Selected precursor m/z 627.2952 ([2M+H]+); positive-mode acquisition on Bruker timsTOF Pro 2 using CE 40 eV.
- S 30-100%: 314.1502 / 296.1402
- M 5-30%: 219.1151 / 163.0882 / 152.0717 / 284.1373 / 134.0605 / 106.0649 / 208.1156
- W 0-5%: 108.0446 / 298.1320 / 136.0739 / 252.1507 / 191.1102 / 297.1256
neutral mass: 313.1426
fragments: 314.1502 C17H20N3O3+; 296.1402 C17H18N3O2+; 163.0882 C9H11N2O+
formula: C17H19N3O3
rdbe: 10
groups: amide; pyridine
smiles: c1(=O)ccc(C2OCCC2NC(=O)c2cc(C)c(C)cn2)c[nH]1
